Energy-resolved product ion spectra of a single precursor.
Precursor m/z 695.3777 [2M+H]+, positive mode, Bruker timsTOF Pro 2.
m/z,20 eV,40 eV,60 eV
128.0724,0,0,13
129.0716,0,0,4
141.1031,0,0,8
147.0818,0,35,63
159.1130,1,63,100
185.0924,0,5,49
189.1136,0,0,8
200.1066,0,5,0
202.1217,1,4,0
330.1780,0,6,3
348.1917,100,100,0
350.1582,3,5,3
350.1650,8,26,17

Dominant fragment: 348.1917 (C18H26N3O4+) at low energy, 159.1130 (C7H15N2O2+) at high energy.
What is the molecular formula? C18H25N3O4
Predicted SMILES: CNC(=O)CC1CN(C(=O)NCc2ccc3c(c2)CCOC3)CC1O
